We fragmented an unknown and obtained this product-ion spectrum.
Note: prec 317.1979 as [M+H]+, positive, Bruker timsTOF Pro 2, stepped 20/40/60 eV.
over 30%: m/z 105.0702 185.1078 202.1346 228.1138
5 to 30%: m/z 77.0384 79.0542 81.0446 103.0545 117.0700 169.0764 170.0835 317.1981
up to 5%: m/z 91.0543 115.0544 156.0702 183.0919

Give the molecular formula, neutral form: C17H24N4O2. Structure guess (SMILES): CC(C)(O)CNC(=O)NCc1nccn1CCc1ccccc1.
